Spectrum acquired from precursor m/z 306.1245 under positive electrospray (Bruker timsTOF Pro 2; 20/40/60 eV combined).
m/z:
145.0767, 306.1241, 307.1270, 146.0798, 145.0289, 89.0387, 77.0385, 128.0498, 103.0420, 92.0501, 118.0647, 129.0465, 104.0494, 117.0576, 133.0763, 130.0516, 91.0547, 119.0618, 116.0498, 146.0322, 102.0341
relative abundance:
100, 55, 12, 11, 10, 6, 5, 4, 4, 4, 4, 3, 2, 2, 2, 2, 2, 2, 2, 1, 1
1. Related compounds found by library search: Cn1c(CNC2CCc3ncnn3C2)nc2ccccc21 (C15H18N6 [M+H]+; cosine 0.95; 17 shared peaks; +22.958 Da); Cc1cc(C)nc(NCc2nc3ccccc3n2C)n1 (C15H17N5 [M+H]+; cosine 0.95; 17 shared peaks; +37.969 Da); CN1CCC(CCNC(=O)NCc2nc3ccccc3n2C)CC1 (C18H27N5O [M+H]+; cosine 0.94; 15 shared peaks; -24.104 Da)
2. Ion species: [M+H]+
3. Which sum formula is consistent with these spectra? C18H15N3O2
4. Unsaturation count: 13
5. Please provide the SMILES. n1c(CNC(=O)c2cc3ccccc3o2)n(C)c2ccccc12
